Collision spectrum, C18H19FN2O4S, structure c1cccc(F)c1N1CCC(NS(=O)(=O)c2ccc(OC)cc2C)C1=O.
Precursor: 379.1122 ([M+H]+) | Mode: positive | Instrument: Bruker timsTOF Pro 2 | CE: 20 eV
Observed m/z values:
185.027 100
169.032 36 C8H9O2S+
379.114 35 C18H20FN2O4S+
121.065 18 C8H9O+
137.060 7
257.040 6
CCS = 186.2
